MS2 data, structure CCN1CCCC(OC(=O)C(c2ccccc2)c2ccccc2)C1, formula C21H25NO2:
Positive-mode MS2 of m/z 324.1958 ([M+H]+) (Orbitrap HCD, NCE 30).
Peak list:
MAJOR (above 30% of base peak)	112.1119; 167.0853
MODERATE (5-30%)	84.0806; 130.1225; 324.1954
